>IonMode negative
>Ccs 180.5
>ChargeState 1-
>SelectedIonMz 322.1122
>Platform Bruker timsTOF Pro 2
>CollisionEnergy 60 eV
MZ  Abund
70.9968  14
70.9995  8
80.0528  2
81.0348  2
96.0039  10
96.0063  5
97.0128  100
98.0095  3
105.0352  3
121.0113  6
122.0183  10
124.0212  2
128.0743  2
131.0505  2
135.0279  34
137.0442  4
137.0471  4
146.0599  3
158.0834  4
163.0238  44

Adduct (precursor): [M-H]-. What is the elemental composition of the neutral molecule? C16H21NO4S. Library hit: 2-{1-[2-(3-methylthiophen-2-yl)cyclopropyl]-N-(oxan-4-yl)formamido}acetic acid. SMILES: Cc1ccsc1C1CC1C(=O)N(CC(=O)O)C1CCOCC1.
